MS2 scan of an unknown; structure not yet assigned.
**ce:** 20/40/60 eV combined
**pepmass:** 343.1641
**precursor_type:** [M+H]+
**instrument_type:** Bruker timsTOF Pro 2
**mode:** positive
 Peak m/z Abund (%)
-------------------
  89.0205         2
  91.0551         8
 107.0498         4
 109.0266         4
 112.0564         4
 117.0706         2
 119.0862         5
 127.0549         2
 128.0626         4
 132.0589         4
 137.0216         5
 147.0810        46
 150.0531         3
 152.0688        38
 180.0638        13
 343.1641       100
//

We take [M+H]+, so the intact neutral weighs 343.1641 - 1.0073 = 342.1568 Da.
Elemental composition C17H21F3N2O2 (+3.8 ppm, RDBE 7), picked from 54 formulas within 10 ppm.
Interpretation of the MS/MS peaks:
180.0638 C7H9F3NO+, loss of C10H13NO
152.0688 C6H9F3N+, loss of C11H13NO2
147.0810 C10H11O+, loss of C7H11F3N2O
137.0216 C5H4F3O+, loss of C12H18N2O
128.0626 C10H8+, loss of C7H14F3N2O2
109.0266 C4H4F3+, loss of C13H18N2O2
The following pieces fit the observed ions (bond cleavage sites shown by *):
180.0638 *C(=O)C1CN(C)CC1C(F)(F)F
152.0688 *C1CN(C)CC1C(F)(F)F
147.0810 *CCc1ccc2c(c1)CCO2
Structure: CN1CC(C(=O)NCCc2ccc3c(c2)CCO3)C(C(F)(F)F)C1 (C17H21F3N2O2).
